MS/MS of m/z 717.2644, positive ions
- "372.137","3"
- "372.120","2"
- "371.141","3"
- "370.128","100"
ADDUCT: [2M+Na]+
NEUTRAL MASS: 347.1382
FORMULA: C19H17N5O2
FRAGMENTS: 370.128 C19H17N5NaO2+
RDBE: 14
INSTRUMENT: Bruker timsTOF Pro 2
COLLISION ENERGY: 20 eV
CCS: 249.2
